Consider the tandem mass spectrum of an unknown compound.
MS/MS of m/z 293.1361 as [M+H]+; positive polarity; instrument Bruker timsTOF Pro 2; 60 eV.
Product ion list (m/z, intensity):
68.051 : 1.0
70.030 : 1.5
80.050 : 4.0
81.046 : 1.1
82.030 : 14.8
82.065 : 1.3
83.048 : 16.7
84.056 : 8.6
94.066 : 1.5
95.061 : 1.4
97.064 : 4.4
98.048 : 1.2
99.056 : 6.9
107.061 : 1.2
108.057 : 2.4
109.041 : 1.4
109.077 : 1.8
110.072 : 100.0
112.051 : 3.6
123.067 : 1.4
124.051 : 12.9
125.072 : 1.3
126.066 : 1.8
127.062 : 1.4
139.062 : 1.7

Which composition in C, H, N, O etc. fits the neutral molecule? C12H16N6O3
Suggested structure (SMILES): Cn1cc(OC2COCC2NC(=O)c2cnnn2C)cn1
Name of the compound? 1-methyl-N-[(3S,4S)-4-[(1-methyl-1H-pyrazol-4-yl)oxy]oxolan-3-yl]-1H-1,2,3-triazole-5-carboxamide
